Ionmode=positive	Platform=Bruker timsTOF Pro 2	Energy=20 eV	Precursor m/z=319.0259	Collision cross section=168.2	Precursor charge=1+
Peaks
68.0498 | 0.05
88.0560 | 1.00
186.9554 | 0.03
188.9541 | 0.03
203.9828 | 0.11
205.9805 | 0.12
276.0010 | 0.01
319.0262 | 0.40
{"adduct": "[M+H]+", "neutral_mass": "318.0179", "formula": "C12H13BrF2N2O", "fragments": "186.9554 C7H5BrF+; 88.0560 C4H7FN+; 68.0498 C4H6N+", "rdbe": "6", "groups": "amide; secondary amine; benzene ring; pyrrolidine; aryl fluoride; aryl bromide", "smiles": "O=C(NCc1cc(Br)ccc1F)C1CC(F)CN1"}
